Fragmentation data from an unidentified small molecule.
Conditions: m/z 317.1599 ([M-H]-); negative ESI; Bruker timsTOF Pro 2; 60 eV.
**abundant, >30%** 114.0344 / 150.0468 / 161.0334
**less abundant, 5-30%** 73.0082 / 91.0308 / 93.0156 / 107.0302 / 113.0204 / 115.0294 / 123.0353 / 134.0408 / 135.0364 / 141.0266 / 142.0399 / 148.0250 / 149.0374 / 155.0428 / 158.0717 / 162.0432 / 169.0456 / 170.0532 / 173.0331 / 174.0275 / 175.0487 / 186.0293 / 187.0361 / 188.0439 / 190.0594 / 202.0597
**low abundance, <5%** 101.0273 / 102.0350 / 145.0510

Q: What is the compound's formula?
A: C14H21F3N4O
Q: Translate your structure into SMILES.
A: CC(C)(C)NC(=O)CCN1CCc2[nH]nc(C(F)(F)F)c2C1
